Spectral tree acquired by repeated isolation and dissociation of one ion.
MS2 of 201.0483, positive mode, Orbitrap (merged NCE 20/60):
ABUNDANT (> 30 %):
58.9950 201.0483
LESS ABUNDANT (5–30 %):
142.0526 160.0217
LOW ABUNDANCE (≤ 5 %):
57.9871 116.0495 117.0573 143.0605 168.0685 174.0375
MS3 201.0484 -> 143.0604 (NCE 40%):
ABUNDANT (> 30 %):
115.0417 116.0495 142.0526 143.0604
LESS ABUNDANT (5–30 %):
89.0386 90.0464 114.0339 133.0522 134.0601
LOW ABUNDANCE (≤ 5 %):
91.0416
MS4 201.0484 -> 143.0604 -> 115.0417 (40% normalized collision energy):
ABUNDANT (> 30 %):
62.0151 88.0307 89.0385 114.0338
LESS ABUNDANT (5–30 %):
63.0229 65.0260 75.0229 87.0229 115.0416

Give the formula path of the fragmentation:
C11H9N2S+ -(C2H2S)-> C9H7N2+ -(CH2N)-> C8H5N+
1. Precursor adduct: [M+H]+
2. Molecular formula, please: C11H8N2S
3. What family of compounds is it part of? Indoles
4. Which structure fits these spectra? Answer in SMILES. c1ccc2c(-c3nccs3)c[nH]c2c1
5. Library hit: Camalexin
